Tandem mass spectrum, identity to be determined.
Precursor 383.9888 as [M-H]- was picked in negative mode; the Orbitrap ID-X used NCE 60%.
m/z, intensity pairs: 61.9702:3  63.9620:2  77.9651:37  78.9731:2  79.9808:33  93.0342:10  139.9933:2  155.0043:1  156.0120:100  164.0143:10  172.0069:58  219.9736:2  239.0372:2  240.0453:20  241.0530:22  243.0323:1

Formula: C14H12ClN3O4S2
Smiles: NS(=O)(=O)c1ccc(S(=O)(=O)Nc2cccc3c(Cl)c[nH]c23)cc1
Name: Indisulam
